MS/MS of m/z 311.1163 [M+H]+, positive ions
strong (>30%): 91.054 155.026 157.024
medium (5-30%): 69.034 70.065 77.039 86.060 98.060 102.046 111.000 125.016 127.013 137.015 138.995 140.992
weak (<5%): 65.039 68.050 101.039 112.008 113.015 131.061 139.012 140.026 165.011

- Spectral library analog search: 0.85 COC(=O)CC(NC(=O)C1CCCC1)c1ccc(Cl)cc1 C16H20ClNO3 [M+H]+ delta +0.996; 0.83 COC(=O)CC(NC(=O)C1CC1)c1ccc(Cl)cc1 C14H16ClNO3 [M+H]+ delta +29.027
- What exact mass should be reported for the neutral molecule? 310.1084
- Assigned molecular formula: C15H19ClN2O3
- Structure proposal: COC(=O)CC(NC(=O)C1CCNC1)c1ccc(Cl)cc1
- Which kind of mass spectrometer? Bruker timsTOF Pro 2
- Energy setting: 60 eV
- Collision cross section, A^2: 179.3
